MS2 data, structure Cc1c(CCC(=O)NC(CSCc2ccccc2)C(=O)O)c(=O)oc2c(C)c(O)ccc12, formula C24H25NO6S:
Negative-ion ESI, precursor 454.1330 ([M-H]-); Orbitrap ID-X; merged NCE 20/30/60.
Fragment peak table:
strong (>30%): 286.107 123.026
medium (5-30%): 201.054 189.054 202.062 217.086
weak (<5%): 215.070 454.133
